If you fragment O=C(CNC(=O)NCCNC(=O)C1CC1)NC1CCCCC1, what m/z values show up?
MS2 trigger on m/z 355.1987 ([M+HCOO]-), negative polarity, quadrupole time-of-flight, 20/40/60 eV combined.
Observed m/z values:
ProductMz rel. int. assignment
=============================
127.0879  104       C6H11N2O-
153.0671  219       C7H9N2O2-
155.1192  636       C8H15N2O-
181.0980  196       C9H13N2O2-
210.0890  27        C9H12N3O3-
309.1935  999       C15H25N4O3-
355.1973  27
CCS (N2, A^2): 186.6
